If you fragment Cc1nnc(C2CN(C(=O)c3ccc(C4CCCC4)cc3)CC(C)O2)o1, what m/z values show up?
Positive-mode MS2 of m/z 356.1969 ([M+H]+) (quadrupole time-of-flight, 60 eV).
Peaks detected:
77.0399 4 C6H5+
91.0554 45 C7H7+
103.0551 6 C8H7+
105.0709 12 C8H9+
115.0551 12 C9H7+
117.0707 30 C9H9+
128.0630 5 C10H8+
129.0703 7 C10H9+
130.0787 18 C10H10+
145.1020 16 C11H13+
173.0973 100 C12H13O+
